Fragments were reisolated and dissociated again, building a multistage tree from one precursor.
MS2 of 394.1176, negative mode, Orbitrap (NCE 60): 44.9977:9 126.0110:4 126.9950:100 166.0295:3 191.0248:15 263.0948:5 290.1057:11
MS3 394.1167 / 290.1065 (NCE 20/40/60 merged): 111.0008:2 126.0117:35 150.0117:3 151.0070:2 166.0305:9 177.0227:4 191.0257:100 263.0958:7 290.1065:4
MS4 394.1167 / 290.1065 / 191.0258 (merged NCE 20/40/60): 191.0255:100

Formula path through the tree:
C18H21ClN3O5-, minus C3H4O4 gives C15H17ClN3O-
{"adduct": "[M+HCOO]-", "formula": "C17H20ClN3O3", "smiles": "C1CC(Cn2cc(NC(=O)COc3ccc(Cl)cc3)cn2)CCO1"}
